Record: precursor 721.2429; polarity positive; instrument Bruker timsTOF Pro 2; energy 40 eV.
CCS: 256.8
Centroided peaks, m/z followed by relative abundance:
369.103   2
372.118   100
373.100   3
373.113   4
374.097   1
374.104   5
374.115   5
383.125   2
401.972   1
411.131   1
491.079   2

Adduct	[2M+Na]+
Neutral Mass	349.1272
Formula	C14H21F2N3O3S
